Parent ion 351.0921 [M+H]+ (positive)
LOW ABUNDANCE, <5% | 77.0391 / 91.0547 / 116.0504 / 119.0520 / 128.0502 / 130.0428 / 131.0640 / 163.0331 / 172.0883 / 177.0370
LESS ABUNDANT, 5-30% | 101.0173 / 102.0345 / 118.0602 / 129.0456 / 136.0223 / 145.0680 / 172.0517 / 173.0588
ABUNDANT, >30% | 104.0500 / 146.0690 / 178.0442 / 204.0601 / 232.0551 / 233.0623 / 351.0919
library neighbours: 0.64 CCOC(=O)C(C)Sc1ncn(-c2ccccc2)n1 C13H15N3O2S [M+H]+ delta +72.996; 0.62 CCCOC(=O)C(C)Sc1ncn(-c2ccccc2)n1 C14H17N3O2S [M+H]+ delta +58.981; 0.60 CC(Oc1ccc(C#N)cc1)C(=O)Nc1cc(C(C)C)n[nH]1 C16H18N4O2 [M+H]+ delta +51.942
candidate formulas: C16H19N2O3PS (-1.6 ppm), C18H14N4O2S (+3.1 ppm), C10H15F5N4O2S (+3.5 ppm), C10H24ClN2O5PS (+4.6 ppm), C15H16Cl2N6 (+9.9 ppm); 118 CHNOPSFCl formulas within 10 ppm
formula: C18H14N4O2S
fragments: 232.0551 C11H10N3OS+; 204.0601 C10H10N3S+; 178.0442 C8H8N3S+; 129.0456 C8H5N2+; 116.0504 C8H6N+; 104.0500 C7H6N+; 102.0345 C7H4N+
groups: amide, nitrile, benzene ring
name: 2-(4-cyanophenoxy)-N-(3-phenyl-1,2,4-thiadiazol-5-yl)propanamide
smiles: CC(Oc1ccc(C#N)cc1)C(=O)Nc1nc(-c2ccccc2)ns1
instrument: Bruker timsTOF Pro 2
collision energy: 20/40/60 eV combined
ccs: 191.1
